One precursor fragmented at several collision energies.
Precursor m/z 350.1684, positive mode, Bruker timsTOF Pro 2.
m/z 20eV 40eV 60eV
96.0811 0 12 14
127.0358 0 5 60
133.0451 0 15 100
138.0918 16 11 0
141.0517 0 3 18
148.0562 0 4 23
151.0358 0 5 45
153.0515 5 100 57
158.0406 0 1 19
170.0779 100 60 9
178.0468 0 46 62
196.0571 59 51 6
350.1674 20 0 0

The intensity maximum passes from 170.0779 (C9H10F2N+) at low energy to 133.0451 (C9H6F+) at high energy.
{"adduct": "[M+H]+", "fragments": "196.0571 C10H8F2NO+, 178.0468 C10H6F2N+, 170.0779 C9H10F2N+, 158.0406 C10H5FN+, 153.0515 C9H7F2+, 151.0358 C9H5F2+, 148.0562 C9H7FN+, 141.0517 C8H7F2+", "formula": "C18H21F2N3O2", "smiles": "Cc1noc(C)c1CC(C)NC(=O)N1CCc2c(F)ccc(F)c2C1"}
